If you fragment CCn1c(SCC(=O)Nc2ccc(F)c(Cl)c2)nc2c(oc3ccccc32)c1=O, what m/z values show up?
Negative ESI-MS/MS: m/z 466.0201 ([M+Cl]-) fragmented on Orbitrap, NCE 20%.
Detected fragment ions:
HIGH (> 30 %): 229.0608, 356.0587, 430.0427 [C20H14ClFN3O3S-]
MID (5–30 %): 245.0378
